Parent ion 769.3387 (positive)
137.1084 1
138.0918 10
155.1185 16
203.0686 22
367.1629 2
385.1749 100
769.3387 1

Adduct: [2M+H]+
Formula: C19H23F3N2O3
Precursor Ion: C38H47F6N4O6+
Smiles: FC(F)(F)Oc1ccc(C(C)(C)C(=O)NC2CCC(=O)NC23CCC3)cc1
Name: 2-methyl-N-{6-oxo-5-azaspiro[3.5]nonan-9-yl}-2-[4-(trifluoromethoxy)phenyl]propanamide
Instrument: Bruker timsTOF Pro 2
Collision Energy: stepped 20/40/60 eV
Ccs: 261.4
